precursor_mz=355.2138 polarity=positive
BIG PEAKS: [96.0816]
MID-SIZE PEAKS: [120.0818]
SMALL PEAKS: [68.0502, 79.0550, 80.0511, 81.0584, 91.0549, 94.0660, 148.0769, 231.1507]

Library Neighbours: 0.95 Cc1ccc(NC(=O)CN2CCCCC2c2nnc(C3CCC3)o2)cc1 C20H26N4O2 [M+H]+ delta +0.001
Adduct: [M+H]+
Formula: C20H26N4O2
Precursor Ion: C20H27N4O2+
Name: 2-[2-(5-cyclobutyl-1,3,4-oxadiazol-2-yl)piperidin-1-yl]-N-methyl-N-phenylacetamide
Smiles: CN(C(=O)CN1CCCCC1c1nnc(C2CCC2)o1)c1ccccc1
Instrument: Bruker timsTOF Pro 2
Collision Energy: 60 eV
Ccs: 187.5
